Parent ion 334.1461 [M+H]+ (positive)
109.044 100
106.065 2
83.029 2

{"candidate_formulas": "C12H24N5O2PS (0.0 ppm), C19H16FN5 (-0.5 ppm), C10H25ClFN5O2S (-4.0 ppm), C14H19N7OS (+4.9 ppm); 26 CHNOPSFCl formulas within 5 ppm", "formula": "C19H16FN5", "fragments": "109.044 C7H6F+", "diagnostic_ions": "109.044 = fluorobenzyl", "groups": "benzene ring; pyrazole; pyrimidine; aryl fluoride", "smiles": "Cc1ccccc1-n1ncc2c(NCc3ccc(F)cc3)ncnc21", "instrument": "Orbitrap ID-X", "collision_energy": "NCE 60%"}
